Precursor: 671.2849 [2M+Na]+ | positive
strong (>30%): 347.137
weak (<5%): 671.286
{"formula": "C19H20N2O3", "fragments": "347.137 C19H20N2NaO3+", "instrument": "Bruker timsTOF Pro 2", "collision_energy": "20 eV", "ccs": "238.6"}
